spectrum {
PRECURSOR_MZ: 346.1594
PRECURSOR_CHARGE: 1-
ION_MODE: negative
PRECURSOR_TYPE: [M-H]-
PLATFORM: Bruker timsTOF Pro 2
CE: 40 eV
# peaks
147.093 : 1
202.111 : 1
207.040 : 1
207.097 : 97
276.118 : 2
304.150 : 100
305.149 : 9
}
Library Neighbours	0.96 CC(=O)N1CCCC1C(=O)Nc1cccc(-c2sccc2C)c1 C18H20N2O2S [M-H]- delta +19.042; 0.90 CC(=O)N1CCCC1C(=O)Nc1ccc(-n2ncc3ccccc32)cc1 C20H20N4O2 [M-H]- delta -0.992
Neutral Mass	347.1667
Formula	C18H25N3O2S
Fragments	304.150 C16H22N3OS-; 207.097 C11H15N2S-
Neutral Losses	C2H2O (ketene) to 304.150
Name	1-acetyl-N-{3-[(thiomorpholin-4-yl)methyl]phenyl}pyrrolidine-2-carboxamide
Smiles	CC(=O)N1CCCC1C(=O)Nc1cccc(CN2CCSCC2)c1
